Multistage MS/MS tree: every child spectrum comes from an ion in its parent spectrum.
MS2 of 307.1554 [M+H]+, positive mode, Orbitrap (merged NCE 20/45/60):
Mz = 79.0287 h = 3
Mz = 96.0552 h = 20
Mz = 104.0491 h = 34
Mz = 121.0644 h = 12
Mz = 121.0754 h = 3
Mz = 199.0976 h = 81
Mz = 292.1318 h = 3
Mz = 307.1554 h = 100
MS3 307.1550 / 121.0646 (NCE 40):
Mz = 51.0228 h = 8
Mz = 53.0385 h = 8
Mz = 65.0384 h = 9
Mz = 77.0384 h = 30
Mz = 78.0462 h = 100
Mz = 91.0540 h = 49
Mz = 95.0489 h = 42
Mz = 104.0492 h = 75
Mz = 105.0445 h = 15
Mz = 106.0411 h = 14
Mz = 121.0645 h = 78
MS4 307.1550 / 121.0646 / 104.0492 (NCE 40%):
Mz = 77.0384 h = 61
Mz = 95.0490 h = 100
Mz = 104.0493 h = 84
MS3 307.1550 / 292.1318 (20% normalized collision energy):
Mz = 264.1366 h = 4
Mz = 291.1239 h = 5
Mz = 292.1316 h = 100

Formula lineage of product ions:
C18H19N4O+, minus C10H10N4 gives C8H9O+
C18H19N4O+, minus CH3 gives C17H16N4O+
{"formula": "C18H18N4O", "smiles": "COc1ccc(Cc2c(N)nc(-c3ccccc3)nc2N)cc1"}
